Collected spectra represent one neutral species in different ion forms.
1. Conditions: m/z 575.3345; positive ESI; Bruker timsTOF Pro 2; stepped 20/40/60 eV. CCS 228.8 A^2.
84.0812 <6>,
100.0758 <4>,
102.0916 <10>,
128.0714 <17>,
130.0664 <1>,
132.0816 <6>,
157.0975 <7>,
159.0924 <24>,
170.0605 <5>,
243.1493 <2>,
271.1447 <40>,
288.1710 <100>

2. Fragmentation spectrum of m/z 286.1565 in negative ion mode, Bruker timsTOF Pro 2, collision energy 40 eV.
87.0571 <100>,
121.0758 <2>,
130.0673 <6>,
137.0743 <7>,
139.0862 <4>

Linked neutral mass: 287.1636 from 575.3345 as [2M+H]+; 287.1638 from 286.1565 as [M-H]-
{"formula": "C16H21N3O2", "fragments": "from the [M-H]- precursor, 137.0743 C7H9N2O-, 130.0673 C9H8N-, 87.0571 C3H7N2O-", "smiles": "NC(Cc1c[nH]c2ccccc12)C(=O)N1CCCC(O)C1", "name": "(2R)-2-amino-1-(3-hydroxypiperidin-1-yl)-3-(1H-indol-3-yl)propan-1-one"}
